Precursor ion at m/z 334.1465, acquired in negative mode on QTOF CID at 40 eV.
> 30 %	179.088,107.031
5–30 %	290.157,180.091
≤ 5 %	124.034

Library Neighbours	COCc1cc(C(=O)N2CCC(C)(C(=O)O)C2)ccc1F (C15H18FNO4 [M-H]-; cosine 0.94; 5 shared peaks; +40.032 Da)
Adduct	[M-H]-
Neutral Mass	335.1533
Candidate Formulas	C18H22FNO4 (+1.5 ppm), C15H27Cl2N3O (+2.0 ppm), C8H21ClF3N9 (-6.8 ppm); 40 CHNOPSFCl formulas within 10 ppm
Formula	C18H22FNO4
Fragments	290.157 C17H21FNO2-, 179.088 C11H12FO-, 107.031 C7H4F-
Smiles	O=C(O)C1CCCN(C(=O)c2ccc(F)c(COCC3CC3)c2)C1
Name	1-{3-[(cyclopropylmethoxy)methyl]-4-fluorobenzoyl}piperidine-3-carboxylic acid
